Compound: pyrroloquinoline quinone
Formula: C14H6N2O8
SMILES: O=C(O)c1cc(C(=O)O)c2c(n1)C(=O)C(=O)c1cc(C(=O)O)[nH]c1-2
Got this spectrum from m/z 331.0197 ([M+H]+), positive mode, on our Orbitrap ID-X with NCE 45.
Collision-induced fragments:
213.030:11[C11H5N2O3+] 214.014:31[C11H4NO4+] 223.014:65[C12H3N2O3+] 232.024:11 241.025:100[C12H5N2O4+] 259.035:10[C12H7N2O5+] 267.005:7[C13H3N2O5+] 285.015:22[C13H5N2O6+]
